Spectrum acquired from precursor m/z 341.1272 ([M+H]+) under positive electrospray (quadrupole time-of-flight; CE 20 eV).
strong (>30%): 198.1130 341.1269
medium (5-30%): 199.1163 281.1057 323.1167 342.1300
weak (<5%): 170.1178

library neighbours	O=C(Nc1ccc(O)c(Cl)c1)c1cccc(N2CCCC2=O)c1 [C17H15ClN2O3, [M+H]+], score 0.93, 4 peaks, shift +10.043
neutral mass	340.1190
formula	C16H21ClN2O4
precursor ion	C16H22ClN2O4+
fragments	323.1167 C16H20ClN2O3+, 281.1057 C14H18ClN2O2+, 198.1130 C10H16NO3+, 170.1178 C9H16NO2+
groups	ester; amide; phenol; methoxy; tertiary amine; benzene ring; piperidine
name	methyl 2-{4-[(5-chloro-2-hydroxyphenyl)carbamoyl]piperidin-1-yl}propanoate
smiles	C1CC(C(=O)Nc2cc(Cl)ccc2O)CCN1C(C)C(=O)OC
